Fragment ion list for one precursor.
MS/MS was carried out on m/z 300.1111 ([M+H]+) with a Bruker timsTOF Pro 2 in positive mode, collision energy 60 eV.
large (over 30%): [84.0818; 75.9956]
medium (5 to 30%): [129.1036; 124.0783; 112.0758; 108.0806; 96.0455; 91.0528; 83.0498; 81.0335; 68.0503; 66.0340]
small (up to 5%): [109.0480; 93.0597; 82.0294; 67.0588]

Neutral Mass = 299.1037
Precursor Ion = C13H19ClN3O3+
Fragments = 84.0818 C5H10N+; 83.0498 C5H7O+; 75.9956 C2H3ClN+
Formula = C13H18ClN3O3
Rdbe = 6
Groups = amide; pyrrolidine; aryl chloride
Smiles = Cc1noc(Cl)c1CCC(=O)N1CC(C)C(C(N)=O)C1
